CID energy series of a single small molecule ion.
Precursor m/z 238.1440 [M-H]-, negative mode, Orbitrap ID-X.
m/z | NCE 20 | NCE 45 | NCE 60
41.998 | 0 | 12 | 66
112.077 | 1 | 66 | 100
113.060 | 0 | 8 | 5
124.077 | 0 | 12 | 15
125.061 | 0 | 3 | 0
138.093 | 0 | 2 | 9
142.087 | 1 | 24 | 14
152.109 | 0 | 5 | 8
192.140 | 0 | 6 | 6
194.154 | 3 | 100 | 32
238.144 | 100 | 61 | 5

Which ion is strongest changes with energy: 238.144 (C13H20NO3-) at the low end, 112.077 (C6H10NO-) at the high end.
Q: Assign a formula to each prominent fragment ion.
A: 194.154 C12H20NO-, 142.087 C7H12NO2-, 124.077 C7H10NO-, 112.077 C6H10NO-, 41.998 CNO-
Q: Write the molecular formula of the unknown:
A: C13H21NO3
Q: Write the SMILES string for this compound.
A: O=C(O)C1CCC(NC(=O)C2CCCC2)CC1
